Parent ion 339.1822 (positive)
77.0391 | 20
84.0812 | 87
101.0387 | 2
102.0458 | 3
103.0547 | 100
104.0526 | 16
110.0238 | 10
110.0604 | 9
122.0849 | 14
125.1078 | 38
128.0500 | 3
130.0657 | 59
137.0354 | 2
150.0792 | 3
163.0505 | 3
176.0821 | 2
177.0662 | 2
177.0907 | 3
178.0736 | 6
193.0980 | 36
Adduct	[M+H]+
Formula	C19H22N4O2
Fragments	130.0657 C9H8N+, 125.1078 C7H13N2+, 103.0547 C8H7+
Rdbe	11
Smiles	Cc1nc(C(C)(C)C)[nH]c(=O)c1C(=O)NC(C)c1cccc(C#N)c1
Instrument	Bruker timsTOF Pro 2
Collision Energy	60 eV
Ccs	192.7
